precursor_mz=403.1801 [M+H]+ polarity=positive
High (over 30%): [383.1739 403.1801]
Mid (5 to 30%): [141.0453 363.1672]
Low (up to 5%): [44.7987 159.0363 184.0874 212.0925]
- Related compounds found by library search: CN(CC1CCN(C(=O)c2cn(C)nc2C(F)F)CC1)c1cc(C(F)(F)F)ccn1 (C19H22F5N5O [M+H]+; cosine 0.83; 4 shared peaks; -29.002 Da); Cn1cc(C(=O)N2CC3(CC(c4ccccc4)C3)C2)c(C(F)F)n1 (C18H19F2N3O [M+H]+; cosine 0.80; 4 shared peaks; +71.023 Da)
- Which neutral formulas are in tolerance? C18H20F2N8O (0.0 ppm), C25H23FN2O2 (-3.8 ppm), C16H25F2N6O2P (-4.1 ppm); 59 CHNOPSFCl formulas within 5 ppm
- State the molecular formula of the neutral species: C18H20F2N8O
- Assigned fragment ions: 383.1739 C18H20FN8O+, 363.1672 C18H19N8O+, 141.0453 C6H6FN2O+
- Detected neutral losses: FH (hydrogen fluoride) to 383.1739
- Identify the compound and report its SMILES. Cn1cc(C(=O)N2CC3CN(c4ncnc5c4ncn5C)CC3C2)c(C(F)F)n1
- MS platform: Orbitrap ID-X
- Energy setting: NCE 20%
